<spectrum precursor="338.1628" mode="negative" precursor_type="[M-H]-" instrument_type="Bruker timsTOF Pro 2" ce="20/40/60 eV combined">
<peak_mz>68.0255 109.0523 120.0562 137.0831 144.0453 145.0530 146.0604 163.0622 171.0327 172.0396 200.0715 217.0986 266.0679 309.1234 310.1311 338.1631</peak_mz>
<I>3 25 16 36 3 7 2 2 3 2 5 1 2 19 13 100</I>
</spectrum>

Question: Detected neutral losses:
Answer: C2H4 (ethylene) to 310.1311
Question: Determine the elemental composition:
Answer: C18H21N5O2
Question: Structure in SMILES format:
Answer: CCOc1cccc2[nH]cc(CC(=O)NC3(c4nnc[nH]4)CCC3)c12
